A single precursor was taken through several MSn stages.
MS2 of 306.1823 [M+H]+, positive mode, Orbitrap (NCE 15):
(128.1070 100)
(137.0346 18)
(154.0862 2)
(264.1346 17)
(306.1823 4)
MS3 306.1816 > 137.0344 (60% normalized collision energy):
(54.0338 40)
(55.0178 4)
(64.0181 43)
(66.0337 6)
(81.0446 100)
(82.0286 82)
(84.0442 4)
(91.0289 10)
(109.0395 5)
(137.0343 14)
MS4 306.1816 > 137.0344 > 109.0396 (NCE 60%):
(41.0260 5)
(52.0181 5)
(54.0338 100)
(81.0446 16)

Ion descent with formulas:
C16H24N3O3+ -(C10H19NO)-> C6H5N2O2+ -(CO)-> C5H5N2O+
1. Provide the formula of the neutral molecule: C16H23N3O3
2. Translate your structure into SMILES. CC(C)Oc1ncccc1NC(=O)N1CCOCC2(CC2)C1
